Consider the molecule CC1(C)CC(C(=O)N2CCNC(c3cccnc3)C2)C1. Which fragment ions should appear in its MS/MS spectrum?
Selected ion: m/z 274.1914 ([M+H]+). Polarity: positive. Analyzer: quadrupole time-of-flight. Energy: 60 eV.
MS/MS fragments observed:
Major (30-100%): 80.0503
Moderate (5-30%): 106.0658, 121.0767, 94.0658, 119.0610, 85.0770, 78.0347, 132.0686
Minor (0-5%): 131.0614, 118.0657, 133.0765, 92.0505
CCS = 170.2
